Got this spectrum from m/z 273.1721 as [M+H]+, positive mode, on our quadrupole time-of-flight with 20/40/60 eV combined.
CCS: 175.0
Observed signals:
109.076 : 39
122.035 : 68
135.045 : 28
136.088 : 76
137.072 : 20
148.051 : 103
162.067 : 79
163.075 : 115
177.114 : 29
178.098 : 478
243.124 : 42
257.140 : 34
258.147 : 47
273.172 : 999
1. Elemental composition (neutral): C15H20N4O
2. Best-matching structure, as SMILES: CC(C)(C)c1ncc(NC(=O)C2(C#N)CCCC2)cn1
